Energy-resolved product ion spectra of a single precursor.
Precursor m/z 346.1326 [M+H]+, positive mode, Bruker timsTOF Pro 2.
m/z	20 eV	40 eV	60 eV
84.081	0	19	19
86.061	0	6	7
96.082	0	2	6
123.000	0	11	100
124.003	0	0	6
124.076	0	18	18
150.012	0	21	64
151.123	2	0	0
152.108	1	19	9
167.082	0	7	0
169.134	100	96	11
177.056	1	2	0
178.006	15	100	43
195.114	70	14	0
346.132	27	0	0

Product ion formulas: 195.114 C10H15N2O2+; 178.006 C9H5ClNO+; 169.134 C9H17N2O+; 152.108 C9H14NO+; 150.012 C8H5ClN+; 124.076 C7H10NO+; 84.081 C5H10N+. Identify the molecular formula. C18H20ClN3O2. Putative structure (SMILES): O=C(c1cc2ccc(Cl)cc2[nH]1)N1CCC(N2CCCC2=O)CC1.
